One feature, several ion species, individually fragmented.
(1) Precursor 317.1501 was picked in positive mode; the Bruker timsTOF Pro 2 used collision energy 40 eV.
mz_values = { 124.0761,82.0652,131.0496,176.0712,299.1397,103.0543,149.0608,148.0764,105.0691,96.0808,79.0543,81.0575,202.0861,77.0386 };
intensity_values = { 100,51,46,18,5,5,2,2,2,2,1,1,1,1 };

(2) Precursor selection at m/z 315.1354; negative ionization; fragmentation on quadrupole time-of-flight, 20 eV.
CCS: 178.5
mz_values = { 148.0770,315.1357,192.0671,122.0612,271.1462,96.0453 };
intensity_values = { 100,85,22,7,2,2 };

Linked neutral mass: 316.1428 from 317.1501 as [M+H]+; 316.1427 from 315.1354 as [M-H]-
- Elemental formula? C17H20N2O4
- Assigned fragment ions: from the [M-H]- precursor, 192.0671 C10H10NO3-; 148.0770 C9H10NO-; 122.0612 C7H8NO-
- What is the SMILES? Cc1noc(C)c1C(C)NC(=O)CCc1ccc(C(=O)O)cc1
